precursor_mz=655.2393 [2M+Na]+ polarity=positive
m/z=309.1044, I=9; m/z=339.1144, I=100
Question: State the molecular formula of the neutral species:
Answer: C17H20N2O2S
Question: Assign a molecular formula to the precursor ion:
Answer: C34H40N4NaO4S2+
Question: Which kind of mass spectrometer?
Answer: Bruker timsTOF Pro 2
Question: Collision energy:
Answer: 60 eV
Question: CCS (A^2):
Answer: 255.3
